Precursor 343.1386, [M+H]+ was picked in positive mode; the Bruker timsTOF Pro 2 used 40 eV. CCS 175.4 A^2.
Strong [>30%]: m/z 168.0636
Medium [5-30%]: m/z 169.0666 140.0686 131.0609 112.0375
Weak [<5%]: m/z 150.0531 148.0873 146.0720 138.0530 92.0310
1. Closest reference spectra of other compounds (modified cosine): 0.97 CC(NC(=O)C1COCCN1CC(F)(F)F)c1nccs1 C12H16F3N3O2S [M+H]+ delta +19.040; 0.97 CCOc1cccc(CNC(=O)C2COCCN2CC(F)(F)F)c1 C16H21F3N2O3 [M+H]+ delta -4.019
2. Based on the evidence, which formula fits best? C15H17F3N4O2
3. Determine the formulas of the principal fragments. 168.0636 C6H9F3NO+, 140.0686 C5H9F3N+, 131.0609 C8H7N2+
4. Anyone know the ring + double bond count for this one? 8
5. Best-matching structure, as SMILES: O=C(NCc1nc2ccccc2[nH]1)C1COCCN1CC(F)(F)F
